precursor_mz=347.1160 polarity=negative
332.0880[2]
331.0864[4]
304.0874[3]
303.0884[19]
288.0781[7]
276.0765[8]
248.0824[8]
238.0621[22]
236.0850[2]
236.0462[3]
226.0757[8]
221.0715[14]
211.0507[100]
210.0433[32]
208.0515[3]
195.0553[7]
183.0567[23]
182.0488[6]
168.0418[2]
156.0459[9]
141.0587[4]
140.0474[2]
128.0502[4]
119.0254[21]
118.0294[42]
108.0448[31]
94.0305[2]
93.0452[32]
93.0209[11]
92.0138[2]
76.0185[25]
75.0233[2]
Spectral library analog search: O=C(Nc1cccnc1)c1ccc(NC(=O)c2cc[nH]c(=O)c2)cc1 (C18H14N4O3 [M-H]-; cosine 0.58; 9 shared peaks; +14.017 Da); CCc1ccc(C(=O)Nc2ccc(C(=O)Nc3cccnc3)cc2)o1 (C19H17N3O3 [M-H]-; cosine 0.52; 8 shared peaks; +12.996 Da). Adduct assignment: [M-H]-. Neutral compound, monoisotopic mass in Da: 348.1222. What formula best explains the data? C19H16N4O3. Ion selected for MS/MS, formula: C19H15N4O3-. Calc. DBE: 14. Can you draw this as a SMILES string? COc1ccc(C(=O)Nc2ccc(C(=O)Nc3cccnc3)cc2)cn1. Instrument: Bruker timsTOF Pro 2. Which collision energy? 60 eV. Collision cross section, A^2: 202.0.
